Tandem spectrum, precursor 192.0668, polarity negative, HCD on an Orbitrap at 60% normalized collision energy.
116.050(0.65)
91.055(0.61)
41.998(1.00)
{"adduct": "[M-H]-", "candidate_formulas": "C10H11NO3 (+0.9 ppm), C8H13F2NS (+2.1 ppm), C7H12FNO4 (-5.0 ppm)", "formula": "C10H11NO3", "fragments": "116.050 C8H6N-; 91.055 C7H7-; 41.998 CNO-", "diagnostic_ions": "41.998 = cyanate", "smiles": "Cc1cccc(C(=O)NCC(=O)O)c1", "name": "3-Methylhippuric acid"}
